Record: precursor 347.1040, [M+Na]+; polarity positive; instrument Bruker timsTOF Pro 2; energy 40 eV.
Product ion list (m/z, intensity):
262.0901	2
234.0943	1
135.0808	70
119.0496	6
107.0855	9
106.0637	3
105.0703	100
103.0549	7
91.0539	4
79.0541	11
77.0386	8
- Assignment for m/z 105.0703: C8H9+
- Single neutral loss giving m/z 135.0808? C6H9N2NaO3S
- Diagnostic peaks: 91.0539 = benzyl/tropylium; 77.0386 = phenyl
- Neutral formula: C15H20N2O4S
- What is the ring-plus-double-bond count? 7
- What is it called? 2-{[(2-methoxy-5-methylphenyl)methanesulfonyl]methyl}-5-(propan-2-yl)-1,3,4-oxadiazole
- Please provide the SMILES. COc1ccc(C)cc1CS(=O)(=O)Cc1nnc(C(C)C)o1
